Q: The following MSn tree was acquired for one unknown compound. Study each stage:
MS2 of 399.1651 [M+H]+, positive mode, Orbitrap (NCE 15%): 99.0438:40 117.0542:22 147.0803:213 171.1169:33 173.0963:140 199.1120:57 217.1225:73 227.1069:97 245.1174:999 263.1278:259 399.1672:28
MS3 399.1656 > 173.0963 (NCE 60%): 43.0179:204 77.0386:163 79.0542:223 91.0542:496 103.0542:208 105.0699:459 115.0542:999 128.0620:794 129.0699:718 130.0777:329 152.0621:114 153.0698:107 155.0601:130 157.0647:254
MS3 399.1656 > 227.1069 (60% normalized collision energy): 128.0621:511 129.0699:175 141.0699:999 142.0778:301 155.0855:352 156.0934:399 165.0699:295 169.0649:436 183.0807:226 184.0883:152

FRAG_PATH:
C19H27O9+ -(C7H14O8)-> C12H13O+
C19H27O9+ -(C4H12O7)-> C15H15O2+
1. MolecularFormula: C19H26O9
2. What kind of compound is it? Lipids and lipid-like molecules > Prenol lipids > Sesquiterpenoids
3. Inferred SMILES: C=C(COC(=O)C(O)C(O)CO)C12OC1C1(C)C(=CC2=O)C(O)C(O)CC1C
